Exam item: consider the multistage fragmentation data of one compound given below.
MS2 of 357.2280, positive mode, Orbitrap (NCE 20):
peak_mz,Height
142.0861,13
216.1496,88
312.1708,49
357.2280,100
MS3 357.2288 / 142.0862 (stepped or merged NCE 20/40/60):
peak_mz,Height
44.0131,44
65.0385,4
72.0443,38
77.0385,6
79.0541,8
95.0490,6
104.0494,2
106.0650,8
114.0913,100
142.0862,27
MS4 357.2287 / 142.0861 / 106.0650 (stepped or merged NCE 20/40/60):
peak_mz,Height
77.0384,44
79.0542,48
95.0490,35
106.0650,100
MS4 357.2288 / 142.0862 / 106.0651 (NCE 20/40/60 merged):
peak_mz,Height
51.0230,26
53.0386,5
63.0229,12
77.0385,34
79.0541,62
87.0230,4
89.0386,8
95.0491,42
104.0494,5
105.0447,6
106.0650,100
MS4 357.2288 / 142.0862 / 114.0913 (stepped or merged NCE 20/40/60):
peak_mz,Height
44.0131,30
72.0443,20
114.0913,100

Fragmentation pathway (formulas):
C20H29N4O2+, minus C13H17N3 gives C7H12NO2+, minus H4O2 gives C7H8N+
C20H29N4O2+, minus C13H17N3 gives C7H12NO2+, minus H4O2 gives C7H8N+
C20H29N4O2+, minus C13H17N3 gives C7H12NO2+, minus CO gives C6H12NO+
Q: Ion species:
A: [M+H]+
Q: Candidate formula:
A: C20H28N4O2
Q: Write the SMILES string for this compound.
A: CCNC(=O)CCCC(=O)N1CCCC(c2nc3ccc(C)cc3[nH]2)C1
